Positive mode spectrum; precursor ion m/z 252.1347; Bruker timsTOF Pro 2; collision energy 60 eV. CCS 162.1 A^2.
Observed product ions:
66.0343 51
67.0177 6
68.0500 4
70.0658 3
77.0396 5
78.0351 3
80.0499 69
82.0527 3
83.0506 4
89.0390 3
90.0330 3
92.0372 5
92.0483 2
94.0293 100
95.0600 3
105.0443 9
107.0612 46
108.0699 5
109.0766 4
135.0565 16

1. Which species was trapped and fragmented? [M+H]+
2. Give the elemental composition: C12H17N3O3
3. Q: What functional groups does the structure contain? amide, alcohol, pyrimidine
4. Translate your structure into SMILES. Cc1ncc(C(=O)NCC2(O)CCOC2)c(C)n1
